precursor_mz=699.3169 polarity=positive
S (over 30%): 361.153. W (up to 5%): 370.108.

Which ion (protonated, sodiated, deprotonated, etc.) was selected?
[2M+Na]+
Which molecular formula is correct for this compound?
C20H22N2O3
Any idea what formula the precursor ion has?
C40H44N4NaO6+
MS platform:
Bruker timsTOF Pro 2
Energy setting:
stepped 20/40/60 eV
Collision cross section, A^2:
251.2
